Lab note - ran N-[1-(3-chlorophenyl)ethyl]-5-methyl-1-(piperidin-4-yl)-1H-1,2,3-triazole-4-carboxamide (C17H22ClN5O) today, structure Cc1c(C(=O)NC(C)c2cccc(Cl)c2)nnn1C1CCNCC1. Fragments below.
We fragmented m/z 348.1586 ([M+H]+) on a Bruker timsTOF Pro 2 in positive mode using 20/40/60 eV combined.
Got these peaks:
77.039|8(C6H5+) 82.066|31(C5H8N+) 84.081|80(C5H10N+) 103.055|28(C8H7+) 108.081|11 122.097|9(C8H12N+) 136.076|30 139.032|48(C8H8Cl+) 153.127|41 165.103|17 192.058|8 194.037|11 237.080|26 248.085|11 277.111|35 348.159|100(C17H23ClN5O+)
